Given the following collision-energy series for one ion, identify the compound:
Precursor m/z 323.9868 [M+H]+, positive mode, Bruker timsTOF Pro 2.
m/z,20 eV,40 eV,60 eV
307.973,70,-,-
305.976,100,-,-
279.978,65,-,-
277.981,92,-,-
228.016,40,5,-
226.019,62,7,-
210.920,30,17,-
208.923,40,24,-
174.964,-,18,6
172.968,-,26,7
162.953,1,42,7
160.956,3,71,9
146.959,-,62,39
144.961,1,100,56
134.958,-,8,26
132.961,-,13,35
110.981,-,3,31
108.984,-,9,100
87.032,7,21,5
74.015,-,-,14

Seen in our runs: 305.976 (C11H10Cl2NO3S+) tops the low-energy scan, 108.984 (C6H2Cl+) tops the high-energy scan.
Proposed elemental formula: C11H11Cl2NO4S
Q: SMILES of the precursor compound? O=C(O)C1CCN(S(=O)(=O)c2c(Cl)cccc2Cl)C1
Substance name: 1-(2,6-dichlorobenzenesulfonyl)pyrrolidine-3-carboxylic acid
